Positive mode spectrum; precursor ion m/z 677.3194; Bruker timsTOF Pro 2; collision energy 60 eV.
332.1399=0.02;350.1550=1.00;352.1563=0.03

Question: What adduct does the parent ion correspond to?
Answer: [2M+Na]+
Question: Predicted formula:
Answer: C17H23F2NO3
